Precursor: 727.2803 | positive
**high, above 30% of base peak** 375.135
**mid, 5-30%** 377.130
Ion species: [2M+Na]+. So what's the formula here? C17H24N2O4S. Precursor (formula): C34H48N4NaO8S2+. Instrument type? Bruker timsTOF Pro 2. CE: 20 eV. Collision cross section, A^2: 257.9.
